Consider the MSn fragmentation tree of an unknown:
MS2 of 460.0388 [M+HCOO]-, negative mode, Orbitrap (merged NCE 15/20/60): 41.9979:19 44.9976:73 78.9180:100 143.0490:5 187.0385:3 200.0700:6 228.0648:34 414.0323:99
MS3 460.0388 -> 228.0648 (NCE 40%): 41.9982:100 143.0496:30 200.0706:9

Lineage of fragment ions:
C21H19BrNO6- -(C8H9BrO3)-> C13H10NO3-
Formula	C20H18BrNO4
Smiles	COc1ccc(Br)c(C(=O)NCC(O)c2ccc(-c3ccco3)cc2)c1
Name	2-bromo-N-{2-[4-(furan-2-yl)phenyl]-2-hydroxyethyl}-5-methoxybenzamide
